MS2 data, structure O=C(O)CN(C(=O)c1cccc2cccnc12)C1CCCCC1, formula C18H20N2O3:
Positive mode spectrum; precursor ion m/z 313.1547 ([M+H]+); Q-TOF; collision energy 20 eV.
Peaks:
strong (>30%): 156.0451 [C10H6NO+] 313.1553 [C18H21N2O3+]
medium (5-30%): 174.0556 231.0773 [C12H11N2O3+] 267.1499 [C17H19N2O+] 295.1445 [C18H19N2O2+]
Ion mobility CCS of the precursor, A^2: 168.7
